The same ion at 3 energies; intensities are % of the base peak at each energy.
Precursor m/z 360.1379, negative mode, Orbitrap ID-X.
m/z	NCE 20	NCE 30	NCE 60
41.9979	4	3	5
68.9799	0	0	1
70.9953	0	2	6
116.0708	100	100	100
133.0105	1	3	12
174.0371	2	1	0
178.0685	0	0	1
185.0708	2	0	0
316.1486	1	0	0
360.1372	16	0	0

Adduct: [M-H]-
Formula: C18H23N3O3S
Smiles: C(C(=O)NC(C(=O)O)C(C)C)c1csc(-c2ccnc(CCC)c2)n1
